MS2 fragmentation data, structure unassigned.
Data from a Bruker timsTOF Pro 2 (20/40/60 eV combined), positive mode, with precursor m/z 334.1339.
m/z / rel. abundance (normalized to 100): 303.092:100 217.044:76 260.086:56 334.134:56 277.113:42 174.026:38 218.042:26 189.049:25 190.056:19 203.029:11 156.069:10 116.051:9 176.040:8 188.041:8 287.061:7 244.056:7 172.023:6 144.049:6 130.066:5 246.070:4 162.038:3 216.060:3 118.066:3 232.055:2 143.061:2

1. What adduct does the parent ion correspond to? [M+H]+
2. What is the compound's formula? C15H19N5O2S
3. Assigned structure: CNC(=O)NCCNC(=O)c1cccc(-n2ccnc2SC)c1
4. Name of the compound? N-{2-[(methylcarbamoyl)amino]ethyl}-3-[2-(methylsulfanyl)-1H-imidazol-1-yl]benzamide
